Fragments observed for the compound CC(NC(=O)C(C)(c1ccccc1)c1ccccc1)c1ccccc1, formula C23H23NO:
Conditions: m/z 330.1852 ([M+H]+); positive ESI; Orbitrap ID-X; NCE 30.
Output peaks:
103.0542|4 (C8H7+)
105.0697|100 (C8H9+)
120.0806|38 (C8H10N+)
131.0490|2 (C9H7O+)
148.0755|99 (C9H10NO+)
181.1010|26 (C14H13+)
209.0960|7 (C15H13O+)
226.1225|57 (C15H16NO+)
